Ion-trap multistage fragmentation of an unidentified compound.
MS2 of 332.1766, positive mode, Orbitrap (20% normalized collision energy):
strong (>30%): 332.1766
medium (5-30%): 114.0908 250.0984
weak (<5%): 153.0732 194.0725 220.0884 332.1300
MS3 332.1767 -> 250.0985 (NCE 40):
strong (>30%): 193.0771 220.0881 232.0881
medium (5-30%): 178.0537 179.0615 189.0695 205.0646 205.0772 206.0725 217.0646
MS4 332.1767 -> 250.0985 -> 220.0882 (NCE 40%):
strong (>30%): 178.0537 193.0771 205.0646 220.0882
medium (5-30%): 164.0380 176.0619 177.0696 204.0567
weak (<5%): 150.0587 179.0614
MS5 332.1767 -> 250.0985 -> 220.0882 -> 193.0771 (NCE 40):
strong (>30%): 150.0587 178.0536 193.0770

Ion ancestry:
C18H23FN3O2+ -(C6H10)-> C12H13FN3O2+ -(CH2O)-> C11H11FN3O+ -(CHN)-> C10H10FN2O+
Adduct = [M+H]+
Formula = C18H22FN3O2
Smiles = COc1ccc2c(NC3CCOC4(CCCC4)C3)ncnc2c1F
